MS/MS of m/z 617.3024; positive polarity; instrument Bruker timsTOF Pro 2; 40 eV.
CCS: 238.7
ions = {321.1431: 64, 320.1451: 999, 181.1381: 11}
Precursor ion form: [2M+Na]+
So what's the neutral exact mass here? 297.1552
Which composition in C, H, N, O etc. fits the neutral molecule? C13H22F3NO3
Annotated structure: COC1(C)CC(NC(=O)CCOCC(F)(F)F)C1(C)C
Which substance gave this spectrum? N-(3-methoxy-2,2,3-trimethylcyclobutyl)-3-(2,2,2-trifluoroethoxy)propanamide
